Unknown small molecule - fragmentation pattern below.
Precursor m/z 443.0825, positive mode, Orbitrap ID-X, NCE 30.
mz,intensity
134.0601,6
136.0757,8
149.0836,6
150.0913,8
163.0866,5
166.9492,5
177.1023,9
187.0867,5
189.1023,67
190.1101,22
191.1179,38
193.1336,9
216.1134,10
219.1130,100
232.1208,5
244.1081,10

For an [M+H]+ ion, the uncharged species has mass 443.0825 - 1.0073 = 442.0752 Da.
Elemental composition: C19H19BrN6O2, -0.1 ppm, RDBE 13.
Interpretation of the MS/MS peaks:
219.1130 C12H15N2O2+, loss of C7H5BrN4
193.1336 C11H17N2O+, loss of C8H3BrN4O
191.1179 C11H15N2O+, loss of C8H5BrN4O
190.1101 C11H14N2O+, loss of C8H6BrN4O
189.1023 C11H13N2O+, loss of C8H7BrN4O
177.1023 C10H13N2O+, loss of C9H7BrN4O
150.0913 C9H12NO+, loss of C10H8BrN5O
136.0757 C8H10NO+, loss of C11H10BrN5O
134.0601 C8H8NO+, loss of C11H12BrN5O
Suggested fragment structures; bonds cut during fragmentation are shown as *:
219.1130 *C(=O)N1CCN(c2ccccc2OC)CC1
193.1336 *N1CCN(c2ccccc2OC)CC1
191.1179 *N1CCN(c2ccccc2OC)CC1
190.1101 *N1CCN(c2ccccc2OC)CC1
We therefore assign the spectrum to COc1ccccc1N1CCN(C(=O)c2nnn(-c3ccc(Br)cc3)n2)CC1, a compound of formula C19H19BrN6O2.
